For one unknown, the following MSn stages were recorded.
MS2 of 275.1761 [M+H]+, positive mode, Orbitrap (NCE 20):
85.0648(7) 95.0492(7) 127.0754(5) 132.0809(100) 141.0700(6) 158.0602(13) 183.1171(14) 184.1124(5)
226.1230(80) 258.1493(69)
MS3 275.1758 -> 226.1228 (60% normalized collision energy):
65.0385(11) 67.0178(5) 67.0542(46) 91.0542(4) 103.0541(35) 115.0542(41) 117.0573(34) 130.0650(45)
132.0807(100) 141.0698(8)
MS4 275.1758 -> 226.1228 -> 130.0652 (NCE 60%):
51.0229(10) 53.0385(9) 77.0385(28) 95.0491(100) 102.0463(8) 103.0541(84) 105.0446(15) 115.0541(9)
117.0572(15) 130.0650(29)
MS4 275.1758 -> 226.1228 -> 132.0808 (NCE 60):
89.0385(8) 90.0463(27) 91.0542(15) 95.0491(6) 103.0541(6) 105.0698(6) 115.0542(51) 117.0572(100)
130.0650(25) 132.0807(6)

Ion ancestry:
C16H23N2O2+ -(CH7NO)-> C15H16NO+ -(C6H8O)-> C9H8N+
C16H23N2O2+ -(CH7NO)-> C15H16NO+ -(C6H6O)-> C9H10N+
FORMULA: C16H22N2O2
SMILES: c1cccc2c1C(N)C(NC(=O)CC1(OC)CCC1)C2
